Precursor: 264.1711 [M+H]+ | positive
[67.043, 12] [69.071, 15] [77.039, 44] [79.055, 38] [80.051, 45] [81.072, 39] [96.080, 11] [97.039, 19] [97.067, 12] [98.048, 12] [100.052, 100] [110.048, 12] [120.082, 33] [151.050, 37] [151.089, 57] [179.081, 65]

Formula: C14H21N3O2
Fragments: 179.081 C9H11N2O2+; 151.089 C8H11N2O+; 151.050 C7H7N2O2+; 100.052 C3H6N3O+; 80.051 C5H6N+
Name: 2-[5-(cyclobutylmethyl)-1,2,4-oxadiazol-3-yl]-N-cyclopentylacetamide
Smiles: C1CCC(NC(=O)Cc2noc(CC3CCC3)n2)C1
Instrument: Bruker timsTOF Pro 2
Collision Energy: 60 eV
Ccs: 168.8
